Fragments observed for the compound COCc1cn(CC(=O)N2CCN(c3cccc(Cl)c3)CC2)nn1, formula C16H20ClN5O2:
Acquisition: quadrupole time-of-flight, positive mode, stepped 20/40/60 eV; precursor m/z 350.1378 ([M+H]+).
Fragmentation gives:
strong (>30%): 138.0108 166.0420 194.0371 194.0608 195.0685 223.0636 237.0793 290.1058
medium (5-30%): 110.9998 131.0731 140.0264 154.0419
CCS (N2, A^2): 188.4
